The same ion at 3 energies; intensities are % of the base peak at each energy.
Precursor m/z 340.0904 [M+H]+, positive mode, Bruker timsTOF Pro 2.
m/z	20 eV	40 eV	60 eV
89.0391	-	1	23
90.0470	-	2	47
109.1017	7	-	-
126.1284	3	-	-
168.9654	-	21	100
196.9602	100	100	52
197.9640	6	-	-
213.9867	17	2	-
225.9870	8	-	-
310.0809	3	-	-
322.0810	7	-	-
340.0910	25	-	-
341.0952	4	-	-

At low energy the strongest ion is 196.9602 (C8H6BrO+), but at high energy 168.9654 (C7H6Br+) outgrows it.
{"fragments": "213.9867 C8H9BrNO+, 196.9602 C8H6BrO+, 168.9654 C7H6Br+, 90.0470 C7H6+, 89.0391 C7H5+", "formula": "C16H22BrNO2", "smiles": "Cc1ccc(Br)c(C(=O)NCCC2CCOC(C)C2)c1"}
